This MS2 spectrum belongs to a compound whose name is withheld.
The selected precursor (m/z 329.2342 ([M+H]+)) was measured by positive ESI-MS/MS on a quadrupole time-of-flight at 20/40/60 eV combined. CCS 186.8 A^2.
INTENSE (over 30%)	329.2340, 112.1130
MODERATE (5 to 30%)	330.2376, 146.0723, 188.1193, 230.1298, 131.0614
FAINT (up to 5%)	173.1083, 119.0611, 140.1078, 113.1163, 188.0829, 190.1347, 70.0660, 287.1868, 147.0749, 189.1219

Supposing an [M+H]+ ion, M works out to 329.2342 - 1.0073 = 328.2269 Da.
Within 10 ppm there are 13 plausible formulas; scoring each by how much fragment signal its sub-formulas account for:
C19H28N4O +1.9 ppm, 84%
C9H26F2N10O +3.1 ppm, 65%
C14H28F4N4 +5.8 ppm, 51%
Result: C19H28N4O explains the most MS/MS signal at +1.9 ppm, RDBE 8.
Given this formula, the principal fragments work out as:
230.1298 C13H16N3O+, loss of C6H13N
188.1193 C11H14N3+, loss of C8H15NO
188.0829 C10H10N3O+, loss of C9H19N
173.1083 C11H13N2+, loss of C8H16N2O
146.0723 C8H8N3+, loss of C11H21NO
140.1078 C8H14NO+, loss of C11H15N3
131.0614 C8H7N2+, loss of C11H22N2O
119.0611 C7H7N2+, loss of C12H22N2O
112.1130 C7H14N+, loss of C12H15N3O
Suggested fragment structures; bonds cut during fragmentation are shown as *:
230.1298 *CC(=O)NCc1nc2ccccc2n1C(C)C
188.1193 *NCc1nc2ccccc2n1C(C)C
188.0829 *CC(=O)NCc1nc2ccccc2n1*
173.1083 *Cc1nc2ccccc2n1C(C)C
Confirmed: CC1CCN(CC(=O)NCc2nc3ccccc3n2C(C)C)CC1 (C19H28N4O).
